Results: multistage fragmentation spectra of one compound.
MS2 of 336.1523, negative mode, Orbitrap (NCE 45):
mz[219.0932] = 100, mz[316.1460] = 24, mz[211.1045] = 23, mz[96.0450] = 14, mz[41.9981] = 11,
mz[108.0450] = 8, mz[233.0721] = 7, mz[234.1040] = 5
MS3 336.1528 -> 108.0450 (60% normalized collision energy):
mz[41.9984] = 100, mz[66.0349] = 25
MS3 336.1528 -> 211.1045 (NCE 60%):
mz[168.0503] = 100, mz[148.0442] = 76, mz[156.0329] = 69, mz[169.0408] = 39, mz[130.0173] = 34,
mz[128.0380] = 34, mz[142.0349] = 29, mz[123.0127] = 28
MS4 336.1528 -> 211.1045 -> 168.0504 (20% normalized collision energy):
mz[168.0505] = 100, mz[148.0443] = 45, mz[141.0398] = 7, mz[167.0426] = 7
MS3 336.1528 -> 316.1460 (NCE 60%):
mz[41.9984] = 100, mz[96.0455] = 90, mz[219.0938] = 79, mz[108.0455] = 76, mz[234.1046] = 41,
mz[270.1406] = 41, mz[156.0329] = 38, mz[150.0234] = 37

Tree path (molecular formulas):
C17H20F2N3O2- -(C11H14F2N2O)-> C6H6NO-
C17H20F2N3O2- -(C6H7NO2)-> C11H13F2N2- -(C3H7)-> C8H6F2N2-
C17H20F2N3O2- -(FH)-> C17H19FN3O2-
ADDUCT	[M-H]-
FORMULA	C17H21F2N3O2
SMILES	O=C1CCCC(C(=O)Nc2cc(F)c(F)cc2N2CCCCC2)N1
